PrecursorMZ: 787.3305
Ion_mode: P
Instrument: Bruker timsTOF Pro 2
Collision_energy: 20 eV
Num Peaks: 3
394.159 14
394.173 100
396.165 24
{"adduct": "[2M+H]+", "formula": "C21H23N5OS", "precursor_ion": "C42H47N10O2S2+", "rdbe": "13"}
